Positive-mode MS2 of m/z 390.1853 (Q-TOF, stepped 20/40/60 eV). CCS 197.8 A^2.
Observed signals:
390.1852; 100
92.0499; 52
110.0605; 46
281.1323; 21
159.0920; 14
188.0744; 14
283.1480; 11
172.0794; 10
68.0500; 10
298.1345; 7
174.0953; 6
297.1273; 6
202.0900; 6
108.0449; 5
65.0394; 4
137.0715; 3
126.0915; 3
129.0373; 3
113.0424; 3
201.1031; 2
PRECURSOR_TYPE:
[M+H]+
Neutral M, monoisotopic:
389.1773
Determine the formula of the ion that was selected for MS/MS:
C20H28N3O3S+
Which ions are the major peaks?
281.1323 C14H21N2O2S+, 188.0744 C8H14NO2S+, 159.0920 C10H11N2+, 110.0605 C6H8NO+, 92.0499 C6H6N+
What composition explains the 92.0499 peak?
C6H6N+
Anyone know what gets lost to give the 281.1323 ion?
C6H7NO
What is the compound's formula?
C20H27N3O3S
Determine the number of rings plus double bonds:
9
Notes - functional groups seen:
tertiary amine, benzene ring, morpholine
Proposed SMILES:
S1(=O)(=Nc2ccccc2)CCC2(CC1)CN(Cc1c(C)noc1C)CCO2
